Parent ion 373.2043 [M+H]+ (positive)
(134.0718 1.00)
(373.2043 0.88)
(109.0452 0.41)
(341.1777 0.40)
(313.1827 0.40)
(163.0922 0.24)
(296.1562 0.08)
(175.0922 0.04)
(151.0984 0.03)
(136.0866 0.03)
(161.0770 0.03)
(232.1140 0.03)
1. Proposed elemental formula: C20H25FN4O2
2. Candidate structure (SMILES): O=C(NC1CCc2nc(COC)nn2C1)C1(c2ccccc2F)CCCC1
3. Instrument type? Bruker timsTOF Pro 2
4. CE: stepped 20/40/60 eV
5. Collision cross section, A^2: 189.3
